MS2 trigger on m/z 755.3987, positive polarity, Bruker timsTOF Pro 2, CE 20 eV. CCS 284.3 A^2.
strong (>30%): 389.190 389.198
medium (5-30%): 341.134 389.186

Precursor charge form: [2M+Na]+. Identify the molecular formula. C21H26N4O2.
